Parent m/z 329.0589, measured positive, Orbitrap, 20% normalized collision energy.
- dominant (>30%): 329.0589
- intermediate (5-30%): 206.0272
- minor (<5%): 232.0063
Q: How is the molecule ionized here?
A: [M+H]+
Q: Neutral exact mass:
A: 328.0518
Q: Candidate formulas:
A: C16H12N2O4S (-0.5 ppm), C11H10ClF5N4 (+0.6 ppm), C14H6F2N6O2 (-1.2 ppm), C9H18ClN4O3PS (-2.9 ppm); 56 CHNOPSFCl formulas within 5 ppm
Q: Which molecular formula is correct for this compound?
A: C16H12N2O4S
Q: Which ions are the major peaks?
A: 206.0272 C10H8NO2S+
Q: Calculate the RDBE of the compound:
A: 12
Q: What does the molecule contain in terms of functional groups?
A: amide, benzene ring, furan, thiazole
Q: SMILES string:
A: C1Oc2ccc(-c3ncc(C(=O)NCc4ccoc4)s3)cc2O1
